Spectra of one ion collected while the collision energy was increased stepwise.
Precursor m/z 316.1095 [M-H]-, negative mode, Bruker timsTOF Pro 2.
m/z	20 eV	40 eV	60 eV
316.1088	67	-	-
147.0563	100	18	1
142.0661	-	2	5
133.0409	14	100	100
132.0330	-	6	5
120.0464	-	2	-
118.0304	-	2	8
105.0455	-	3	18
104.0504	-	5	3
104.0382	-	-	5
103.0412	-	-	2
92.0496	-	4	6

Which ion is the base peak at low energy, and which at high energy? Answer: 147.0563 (C8H7N2O-) and 133.0409 (C7H5N2O-), respectively.
Fragments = 147.0563 C8H7N2O-; 133.0409 C7H5N2O-; 105.0455 C6H5N2-
Formula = C19H15N3O2
Smiles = Cc1ccn(CC(=O)Nc2cccc3ccccc23)c(=O)c1C#N
Name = 2-(3-cyano-4-methyl-2-oxo-1,2-dihydropyridin-1-yl)-N-(naphthalen-1-yl)acetamide
